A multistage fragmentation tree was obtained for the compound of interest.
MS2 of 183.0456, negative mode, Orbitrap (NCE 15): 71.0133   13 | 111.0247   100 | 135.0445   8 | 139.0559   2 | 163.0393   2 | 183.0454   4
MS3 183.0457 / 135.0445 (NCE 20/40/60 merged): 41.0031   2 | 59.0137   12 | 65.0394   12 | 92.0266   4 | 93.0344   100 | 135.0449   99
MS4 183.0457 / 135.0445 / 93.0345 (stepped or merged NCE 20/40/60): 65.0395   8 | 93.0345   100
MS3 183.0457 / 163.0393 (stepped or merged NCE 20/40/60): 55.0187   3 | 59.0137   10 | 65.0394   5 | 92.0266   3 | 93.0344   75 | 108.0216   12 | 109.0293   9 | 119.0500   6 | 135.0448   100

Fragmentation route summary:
C9H8FO3-, minus CHFO gives C8H7O2-, minus C2H2O gives C6H5O-
C9H8FO3-, minus FH gives C9H7O3-
{"adduct": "[M-H]-", "formula": "C9H9FO3", "name": "2-(2-fluorophenoxy)propanoic acid", "smiles": "CC(Oc1ccccc1F)C(=O)O"}
